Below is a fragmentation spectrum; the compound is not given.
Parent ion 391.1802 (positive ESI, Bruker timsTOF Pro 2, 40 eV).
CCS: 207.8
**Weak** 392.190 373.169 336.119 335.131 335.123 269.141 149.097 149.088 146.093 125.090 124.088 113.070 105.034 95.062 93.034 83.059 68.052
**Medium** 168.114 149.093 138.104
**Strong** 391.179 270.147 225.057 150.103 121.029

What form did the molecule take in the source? [M+H]+. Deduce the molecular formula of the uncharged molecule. C19H26N4O3S. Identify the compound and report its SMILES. CCCCS(=O)(=O)c1ccc(C(=O)NC2CCc3nc(CC)nn3C2)cc1.
